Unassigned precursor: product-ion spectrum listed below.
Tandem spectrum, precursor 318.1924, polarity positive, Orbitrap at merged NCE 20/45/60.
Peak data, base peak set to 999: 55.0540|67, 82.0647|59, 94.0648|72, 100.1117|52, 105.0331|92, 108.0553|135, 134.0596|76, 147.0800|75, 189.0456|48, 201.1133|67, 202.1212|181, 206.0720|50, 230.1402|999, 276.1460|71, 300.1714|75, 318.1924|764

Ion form [M+H]+; neutral M computed as 318.1924 - 1.0073 = 317.1851.
Tolerance 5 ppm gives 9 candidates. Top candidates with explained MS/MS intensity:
C16H23N5O2 -0.2 ppm, 88%
C11H24ClN9 +2.5 ppm, 18%
C13H24FN5O3 -3.8 ppm, 69%
Top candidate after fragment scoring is C16H23N5O2 at -0.2 ppm with RDBE 8.
So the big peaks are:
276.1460 C13H18N5O2+, loss of propene (C3H6)
230.1402 C12H16N5+, loss of C4H8O2
202.1212 C11H14N4+, loss of C5H10NO2
201.1133 C11H13N4+, loss of C5H11NO2
55.0540 C4H7+, loss of C12H17N5O2
Each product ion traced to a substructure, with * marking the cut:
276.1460 *OCC(=O)Nc1c(-c2cnn(C)c2)nc2n1CCCC2
202.1212 *c1c(-c2cnn(C)c2)nc2n1CCCC2
201.1133 *c1c(-c2cnn(C)c2)nc2n1CCCC2
55.0540 *CCCC*
ID: CC(C)OCC(=O)Nc1c(-c2cnn(C)c2)nc2n1CCCC2  FORMULA: C16H23N5O2
